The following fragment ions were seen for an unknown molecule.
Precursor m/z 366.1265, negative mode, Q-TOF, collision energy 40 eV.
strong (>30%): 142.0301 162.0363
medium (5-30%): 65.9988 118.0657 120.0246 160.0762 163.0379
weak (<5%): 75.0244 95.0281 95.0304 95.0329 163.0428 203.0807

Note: [M-H]- assumed; M = 366.1265 + 1.0073 = 367.1338 Da.
Mass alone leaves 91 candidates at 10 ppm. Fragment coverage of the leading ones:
C13H18FN9OS -0.4 ppm, 100%
C11H20F2N7O3P +1.2 ppm, 100%
C20H18FN3O3 +1.5 ppm, 100%
C17H19F2N3O4 -1.6 ppm, 100%
C15H19ClFN7O +3.8 ppm, 99%
Product-ion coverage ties C20H18FN3O3 with C17H19F2N3O4; formula assigned as C20H18FN3O3 (+1.5 ppm, RDBE 13).
Top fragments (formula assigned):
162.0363 C9H5FNO-, loss of C11H12N2O2
160.0762 C10H10NO-, loss of C10H7FN2O2
142.0301 C9H4NO-, loss of C11H13FN2O2
118.0657 C8H8N-, loss of C12H9FN2O3
95.0304 C6H4F-, loss of C14H13N3O3
65.9988 C3NO-, loss of C17H17FN2O2
Fragmentation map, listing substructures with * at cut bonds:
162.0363 *c1cc(-c2ccccc2F)on1
160.0762 *C(C)c1cccc(NC(C)=O)c1
142.0301 *c1cc(-c2ccccc2*)on1
95.0304 *c1ccccc1F
We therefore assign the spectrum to CC(=O)Nc1cccc(C(C)NC(=O)c2cc(-c3ccccc3F)on2)c1, a compound of formula C20H18FN3O3.
